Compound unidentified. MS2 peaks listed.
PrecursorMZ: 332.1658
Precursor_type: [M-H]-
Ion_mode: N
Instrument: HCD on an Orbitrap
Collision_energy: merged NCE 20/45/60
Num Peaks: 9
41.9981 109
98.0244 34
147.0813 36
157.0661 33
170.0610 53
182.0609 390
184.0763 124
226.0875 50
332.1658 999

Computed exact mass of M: 333.1729
What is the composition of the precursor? C22H22NO2-
Base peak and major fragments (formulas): 226.0875 C14H12NO2-, 184.0763 C12H10NO-, 182.0609 C12H8NO-, 170.0610 C11H8NO-, 41.9981 CNO-
What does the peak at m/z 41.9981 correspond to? CNO-
The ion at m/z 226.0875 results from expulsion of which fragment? C8H10
Substructure-indicative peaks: 41.9981 = cyanate
Give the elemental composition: C22H23NO2
Rings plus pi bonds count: 12
Does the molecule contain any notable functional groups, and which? amide; alcohol; benzene ring
Predicted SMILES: CC(O)(CCc1ccccc1)CNC(=O)c1cccc2ccccc12
